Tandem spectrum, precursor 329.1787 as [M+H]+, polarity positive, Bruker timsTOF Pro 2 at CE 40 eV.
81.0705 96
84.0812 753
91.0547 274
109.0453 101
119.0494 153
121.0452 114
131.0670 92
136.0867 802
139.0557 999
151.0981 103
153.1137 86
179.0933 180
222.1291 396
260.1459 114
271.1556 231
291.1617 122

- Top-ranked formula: C15H22F2N4O2
- Assigned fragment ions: 139.0557 C8H8FO+; 136.0867 C7H10N3+; 84.0812 C5H10N+
- Predicted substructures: amide, alcohol, piperidine
- Give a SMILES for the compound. [nH]1cnc(C2CCCCN2C(=O)C(F)(F)C2(O)CCCCC2)n1
